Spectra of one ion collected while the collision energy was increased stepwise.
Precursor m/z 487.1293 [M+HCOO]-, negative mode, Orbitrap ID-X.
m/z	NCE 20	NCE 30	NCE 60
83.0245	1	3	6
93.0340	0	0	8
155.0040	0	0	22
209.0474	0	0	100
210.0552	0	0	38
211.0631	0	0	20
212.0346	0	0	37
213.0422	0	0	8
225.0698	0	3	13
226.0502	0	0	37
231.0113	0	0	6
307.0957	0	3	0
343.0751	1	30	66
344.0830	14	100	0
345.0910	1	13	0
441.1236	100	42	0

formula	C21H22N4O5S
smiles	Cc1nc(COc2ccc(C(=O)Nc3ccc(S(=O)(=O)N(C)C4CC4)cc3)cc2)no1
